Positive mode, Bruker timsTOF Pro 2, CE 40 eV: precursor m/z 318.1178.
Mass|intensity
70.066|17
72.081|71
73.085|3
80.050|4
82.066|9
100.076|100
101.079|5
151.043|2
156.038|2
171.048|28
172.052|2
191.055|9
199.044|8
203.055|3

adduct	[M+H]+
formula	C12H14F3N5O2
groups	secondary amine, morpholine, pyrazole, trifluoromethyl
smiles	CC1CNCC(c2nc(-c3cn(C)nc3C(F)(F)F)no2)O1
